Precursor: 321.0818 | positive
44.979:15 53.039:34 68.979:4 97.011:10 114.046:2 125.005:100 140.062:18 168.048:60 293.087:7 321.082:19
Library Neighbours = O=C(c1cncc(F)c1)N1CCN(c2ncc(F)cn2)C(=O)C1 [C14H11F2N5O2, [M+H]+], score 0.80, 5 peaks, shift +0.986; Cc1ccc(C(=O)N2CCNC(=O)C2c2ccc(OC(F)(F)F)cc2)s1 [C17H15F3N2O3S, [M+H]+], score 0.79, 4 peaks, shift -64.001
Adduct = [M+H]+
Formula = C14H13FN4O2S
Precursor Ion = C14H14FN4O2S+
Fragments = 293.087 C13H14FN4OS+; 168.048 C8H10NOS+; 140.062 C6H7FN3+; 125.005 C6H5OS+; 97.011 C5H5S+
Neutral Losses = CO (carbon monoxide) to 293.087
Smiles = Cc1csc(C(=O)N2CCN(c3ncc(F)cn3)C(=O)C2)c1
Instrument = Orbitrap ID-X, MSn scans merged into one pseudo-MS2
Collision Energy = stepped or merged NCE 20/30/40/60
